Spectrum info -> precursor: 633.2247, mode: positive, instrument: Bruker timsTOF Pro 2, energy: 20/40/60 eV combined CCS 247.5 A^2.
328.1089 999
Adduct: [2M+Na]+
Formula: C15H16FN3O3
